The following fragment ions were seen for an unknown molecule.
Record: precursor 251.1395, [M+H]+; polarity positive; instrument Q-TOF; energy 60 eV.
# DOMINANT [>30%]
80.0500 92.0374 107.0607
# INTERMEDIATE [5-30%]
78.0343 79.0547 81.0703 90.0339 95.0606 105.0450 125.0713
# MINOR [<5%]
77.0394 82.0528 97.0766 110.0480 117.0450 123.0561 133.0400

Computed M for [M+H]+: 251.1395 - 1.0073 = 250.1322
10 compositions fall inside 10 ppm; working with C13H18N2O3 (+1.9 ppm; RDBE 6).
Which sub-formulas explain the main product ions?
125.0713 C6H9N2O+, loss of C7H10O2
107.0607 C6H7N2+, loss of C7H12O3
105.0450 C6H5N2+, loss of C7H14O3
92.0374 C5H4N2+, loss of C8H15O3
80.0500 C5H6N+, loss of C8H13NO3
Fragment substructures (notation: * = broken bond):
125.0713 *Nc1ccc(C)nc1O
107.0607 *Nc1ccc(C)nc1*
105.0450 *Nc1ccc(C)nc1*
These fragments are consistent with 2-cyclobutyl-2-hydroxy-N-(2-hydroxy-6-methylpyridin-3-yl)propanamide, C13H18N2O3 (Cc1ccc(NC(=O)C(C)(O)C2CCC2)c(O)n1).
